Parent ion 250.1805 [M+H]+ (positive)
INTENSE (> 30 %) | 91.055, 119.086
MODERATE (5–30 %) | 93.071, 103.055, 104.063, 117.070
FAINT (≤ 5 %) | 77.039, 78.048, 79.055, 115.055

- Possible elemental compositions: C8H23N7S (-1.4 ppm), C15H23NO2 (+1.4 ppm), C12H24FNO3 (-3.2 ppm), C10H24ClN5 (+4.8 ppm), C8H20FN7O (+7.6 ppm)
- Neutral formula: C15H23NO2
- What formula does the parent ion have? C15H24NO2+
- Which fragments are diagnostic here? 91.055 = benzyl/tropylium; 77.039 = phenyl
- Count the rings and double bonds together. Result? 5
- Deduced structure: CCc1ccc(CNCC2(O)CCOC2C)cc1
- Instrument: Bruker timsTOF Pro 2
- CE: 40 eV
- CCS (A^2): 163.4
